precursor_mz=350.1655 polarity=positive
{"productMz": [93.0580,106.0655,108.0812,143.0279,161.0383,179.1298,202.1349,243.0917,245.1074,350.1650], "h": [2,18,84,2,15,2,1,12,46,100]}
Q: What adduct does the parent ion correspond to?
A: [M+H]+
Q: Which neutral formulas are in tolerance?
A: C16H23N5O2S (+2.8 ppm), C17H24N3O3P (+7.7 ppm), C12H25F2NO8 (+9.7 ppm); 52 CHNOPSFCl formulas within 10 ppm
Q: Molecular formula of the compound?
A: C16H23N5O2S
Q: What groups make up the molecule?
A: tertiary amine, sulfonamide, pyridine, piperazine, imidazole
Q: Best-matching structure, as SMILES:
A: Cc1ncccc1CN1CCN(S(=O)(=O)c2cn(C)c(C)n2)CC1
Q: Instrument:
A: Bruker timsTOF Pro 2
Q: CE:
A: 20 eV
Q: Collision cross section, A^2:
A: 181.3
